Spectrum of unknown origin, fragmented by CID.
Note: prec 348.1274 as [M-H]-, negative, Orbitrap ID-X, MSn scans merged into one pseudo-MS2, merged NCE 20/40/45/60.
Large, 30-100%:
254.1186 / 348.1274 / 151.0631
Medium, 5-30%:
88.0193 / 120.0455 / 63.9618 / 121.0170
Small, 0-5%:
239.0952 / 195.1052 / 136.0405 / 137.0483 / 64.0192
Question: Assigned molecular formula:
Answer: C18H23NO4S
Question: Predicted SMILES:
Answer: COc1cc(NS(=O)(=O)c2c(C)c(C)cc(C)c2C)cc(OC)c1
